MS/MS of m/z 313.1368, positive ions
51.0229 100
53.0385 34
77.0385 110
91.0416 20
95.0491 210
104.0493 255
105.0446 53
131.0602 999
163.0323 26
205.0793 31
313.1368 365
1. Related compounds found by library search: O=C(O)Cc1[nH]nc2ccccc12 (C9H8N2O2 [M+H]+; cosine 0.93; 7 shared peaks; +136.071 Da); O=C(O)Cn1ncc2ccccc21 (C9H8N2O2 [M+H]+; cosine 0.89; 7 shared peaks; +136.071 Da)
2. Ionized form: [M+H]+
3. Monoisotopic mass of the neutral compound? 312.1296
4. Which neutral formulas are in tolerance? C18H20N2OS (-0.4 ppm), C10H24N4O3S2 (+1.7 ppm), C20H21ClO (+4.6 ppm); 18 CHNOPSFCl formulas within 5 ppm
5. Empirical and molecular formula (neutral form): C18H20N2OS
6. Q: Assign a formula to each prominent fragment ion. 205.0793 C11H13N2S+, 131.0602 C8H7N2+, 95.0491 C6H7O+, 77.0385 C6H5+
7. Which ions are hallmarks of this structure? 77.0385 = phenyl
8. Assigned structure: Cc1cccc(OCCCSCc2nc3ccccc3[nH]2)c1
9. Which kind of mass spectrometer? Orbitrap ID-X, MSn scans merged into one pseudo-MS2
10. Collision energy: NCE 20/30/40/45/60 merged
